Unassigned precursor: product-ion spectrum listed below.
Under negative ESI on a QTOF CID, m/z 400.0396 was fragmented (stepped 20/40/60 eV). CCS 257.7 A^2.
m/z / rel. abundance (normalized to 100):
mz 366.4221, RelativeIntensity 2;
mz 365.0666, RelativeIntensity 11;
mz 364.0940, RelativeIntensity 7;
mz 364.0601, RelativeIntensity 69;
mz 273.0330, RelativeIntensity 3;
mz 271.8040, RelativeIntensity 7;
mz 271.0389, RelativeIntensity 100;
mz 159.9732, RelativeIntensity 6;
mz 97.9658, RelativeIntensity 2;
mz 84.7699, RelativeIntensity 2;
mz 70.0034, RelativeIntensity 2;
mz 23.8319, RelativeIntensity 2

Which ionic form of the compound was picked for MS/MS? [M+Cl]-
Provide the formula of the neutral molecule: C17H17Cl2N3O2
Assigned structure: O=C(Nc1ccc(Cl)cc1Cl)C1CCCCN1C(=O)c1cc[nH]c1
